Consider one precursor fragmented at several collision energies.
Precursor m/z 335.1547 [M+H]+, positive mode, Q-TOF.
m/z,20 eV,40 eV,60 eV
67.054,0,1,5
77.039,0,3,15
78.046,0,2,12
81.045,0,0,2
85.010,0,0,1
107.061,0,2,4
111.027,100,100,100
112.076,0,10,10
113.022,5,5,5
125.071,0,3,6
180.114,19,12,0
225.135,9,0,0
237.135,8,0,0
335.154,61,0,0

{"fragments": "180.114 C9H14N3O+; 112.076 C6H10NO+; 111.027 C6H7S+", "formula": "C16H22N4O2S", "smiles": "Cc1ccc(CNC(=O)CN2CCOC(Cn3cccn3)C2)s1", "name": "N-[(5-methylthiophen-2-yl)methyl]-2-{2-[(1H-pyrazol-1-yl)methyl]morpholin-4-yl}acetamide"}
